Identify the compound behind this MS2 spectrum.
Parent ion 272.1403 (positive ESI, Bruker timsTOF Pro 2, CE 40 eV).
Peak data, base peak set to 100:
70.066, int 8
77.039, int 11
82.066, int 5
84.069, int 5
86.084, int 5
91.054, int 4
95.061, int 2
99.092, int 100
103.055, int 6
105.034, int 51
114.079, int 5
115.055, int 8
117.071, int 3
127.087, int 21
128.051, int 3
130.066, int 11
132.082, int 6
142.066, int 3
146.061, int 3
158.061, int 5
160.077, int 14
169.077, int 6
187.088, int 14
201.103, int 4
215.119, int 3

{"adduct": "[M+H]+", "neutral_mass": "271.1321", "precursor_ion": "C15H18N3O2+", "fragments": "187.088 C11H11N2O+, 127.087 C6H11N2O+, 99.092 C5H11N2+", "diagnostic_ions": "77.039 = phenyl", "formula": "C15H17N3O2", "rdbe": "9", "groups": "lactam, tertiary amine, benzene ring, piperazine", "smiles": "CC1CN(Cc2cc(-c3ccccc3)on2)CC(=O)N1"}
